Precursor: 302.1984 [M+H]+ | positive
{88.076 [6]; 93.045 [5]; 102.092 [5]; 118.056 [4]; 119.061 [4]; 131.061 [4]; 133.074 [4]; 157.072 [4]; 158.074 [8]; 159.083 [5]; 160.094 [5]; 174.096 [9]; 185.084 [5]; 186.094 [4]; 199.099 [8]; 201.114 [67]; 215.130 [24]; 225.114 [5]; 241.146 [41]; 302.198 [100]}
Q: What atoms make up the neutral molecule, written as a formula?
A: C16H23N5O
Q: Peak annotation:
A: 241.146 C14H17N4+, 215.130 C12H15N4+, 201.114 C11H13N4+, 199.099 C11H11N4+, 158.074 C9H8N3+
Q: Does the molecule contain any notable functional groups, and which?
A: alcohol, tertiary amine, pyridine, piperazine, pyrazole
Q: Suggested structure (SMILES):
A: C1CN(c2cccc(-n3cc(C)cn3)n2)CC(C)N1CCO
Q: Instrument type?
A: Bruker timsTOF Pro 2
Q: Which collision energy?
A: 20/40/60 eV combined
Q: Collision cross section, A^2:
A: 167.1
